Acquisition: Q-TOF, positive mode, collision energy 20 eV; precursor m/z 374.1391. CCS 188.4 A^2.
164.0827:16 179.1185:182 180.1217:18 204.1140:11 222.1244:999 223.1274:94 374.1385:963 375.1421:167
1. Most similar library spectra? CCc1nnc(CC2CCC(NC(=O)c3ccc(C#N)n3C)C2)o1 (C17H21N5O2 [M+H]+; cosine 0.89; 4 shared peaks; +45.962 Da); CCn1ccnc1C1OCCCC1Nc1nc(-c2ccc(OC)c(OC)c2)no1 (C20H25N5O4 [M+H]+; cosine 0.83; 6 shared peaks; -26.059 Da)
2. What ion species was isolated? [M+H]+
3. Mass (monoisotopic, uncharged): 373.1306
4. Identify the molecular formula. C18H20ClN5O2
5. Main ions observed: 179.1185 C10H15N2O+
6. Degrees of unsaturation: 11
7. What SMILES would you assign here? CCn1ccnc1C1OCCCC1Nc1nc(-c2cccc(Cl)c2)no1
8. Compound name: 3-(3-chlorophenyl)-N-[(2S,3S)-2-(1-ethyl-1H-imidazol-2-yl)oxan-3-yl]-1,2,4-oxadiazol-5-amine
